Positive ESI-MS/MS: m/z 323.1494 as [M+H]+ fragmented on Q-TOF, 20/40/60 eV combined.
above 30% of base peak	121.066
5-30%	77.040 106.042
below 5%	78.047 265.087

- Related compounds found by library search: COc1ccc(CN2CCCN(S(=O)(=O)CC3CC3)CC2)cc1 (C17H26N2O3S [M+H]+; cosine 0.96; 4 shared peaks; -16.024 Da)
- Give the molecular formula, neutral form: C18H18N4O2
- Main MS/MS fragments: 121.066 C8H9O+; 78.047 C6H6+; 77.040 C6H5+
- What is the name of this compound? N-[(4-methoxyphenyl)methyl]-N-(prop-2-en-1-yl)imidazo[1,2-a]pyrimidine-2-carboxamide
- Resolved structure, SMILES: C=CCN(Cc1ccc(OC)cc1)C(=O)c1cn2cccnc2n1
